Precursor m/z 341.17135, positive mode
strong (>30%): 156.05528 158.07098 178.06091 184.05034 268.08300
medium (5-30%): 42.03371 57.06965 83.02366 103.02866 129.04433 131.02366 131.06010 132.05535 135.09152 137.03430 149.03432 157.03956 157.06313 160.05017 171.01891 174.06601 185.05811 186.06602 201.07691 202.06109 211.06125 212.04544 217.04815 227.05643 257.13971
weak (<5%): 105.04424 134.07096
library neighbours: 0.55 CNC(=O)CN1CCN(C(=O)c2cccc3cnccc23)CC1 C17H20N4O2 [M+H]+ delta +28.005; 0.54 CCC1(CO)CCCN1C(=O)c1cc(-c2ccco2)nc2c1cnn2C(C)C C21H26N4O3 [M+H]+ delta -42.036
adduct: [M+H]+
candidate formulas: C17H28N2OS2 (-0.7 ppm), C13H25FN2O7 (-1.5 ppm), C17H20N6O2 (-2.1 ppm), C9H22ClFN10O (-2.9 ppm), C14H29O7P (-3.0 ppm); 26 CHNOPSFCl formulas within 5 ppm
formula: C17H20N6O2
precursor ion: C17H21N6O2+
fragments: 268.08300 C13H10N5O2+, 158.07098 C9H8N3+, 156.05528 C9H6N3+
smiles: CCCCNC(=O)c1cnn(-c2cc(-c3nc(C)no3)ccn2)c1C
name: N-BUTYL-5-METHYL-1-[4-(3-METHYL-1,2,4-OXADIAZOL-5-YL)PYRIDIN-2-YL]-1H-PYRAZOLE-4-CARBOXAMIDE
instrument: Orbitrap ID-X
collision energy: NCE 60
